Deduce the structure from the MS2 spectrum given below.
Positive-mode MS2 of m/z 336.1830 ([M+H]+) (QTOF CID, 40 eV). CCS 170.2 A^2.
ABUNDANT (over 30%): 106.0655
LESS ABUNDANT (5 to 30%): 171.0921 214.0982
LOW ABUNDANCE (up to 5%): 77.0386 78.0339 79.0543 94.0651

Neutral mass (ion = [M+H]+): 336.1830 - 1.0073 = 335.1757 Da.
Mass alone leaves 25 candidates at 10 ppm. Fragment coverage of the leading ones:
C16H22FN5O2 -0.1 ppm, 100%
C17H26N3O2P -1.6 ppm, 100%
C19H21N5O +3.3 ppm, 100%
C16H25N5OS -6.7 ppm, 100%
Parsimony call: C19H21N5O (+3.3 ppm, RDBE 12) beats C16H22FN5O2, which covers the fragments equally but needs more heteroatom kinds.
Top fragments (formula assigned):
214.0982 C12H12N3O+, loss of C7H10N2
171.0921 C11H11N2+, loss of C8H11N3O
106.0655 C7H8N+, loss of C12H14N4O
Putative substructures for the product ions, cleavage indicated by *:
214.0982 *C(=O)NCCc1ccc(-n2cccn2)cc1
171.0921 *CCc1ccc(-n2cccn2)cc1
106.0655 *CCc1ccncc1
Formula C19H21N5O - structure O=C(NCCc1ccncc1)NCCc1ccc(-n2cccn2)cc1.
